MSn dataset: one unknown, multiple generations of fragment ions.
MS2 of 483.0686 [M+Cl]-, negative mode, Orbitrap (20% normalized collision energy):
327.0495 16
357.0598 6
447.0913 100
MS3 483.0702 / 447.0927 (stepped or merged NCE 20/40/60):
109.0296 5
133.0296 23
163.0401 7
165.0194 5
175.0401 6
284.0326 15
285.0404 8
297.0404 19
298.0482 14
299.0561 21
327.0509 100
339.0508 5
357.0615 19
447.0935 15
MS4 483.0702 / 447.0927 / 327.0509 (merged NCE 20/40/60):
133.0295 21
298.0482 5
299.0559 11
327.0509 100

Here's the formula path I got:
C21H20ClO11-, minus ClH gives C21H19O11-, minus C4H8O4 gives C17H11O7-
Question: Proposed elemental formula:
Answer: C21H20O11
Question: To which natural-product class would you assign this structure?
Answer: Shikimates and Phenylpropanoids; Flavonoids
Question: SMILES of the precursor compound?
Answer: O=c1cc(-c2ccc(O)c(O)c2)oc2c(C3OC(CO)C(O)C(O)C3O)c(O)cc(O)c12
Question: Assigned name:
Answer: Orientin
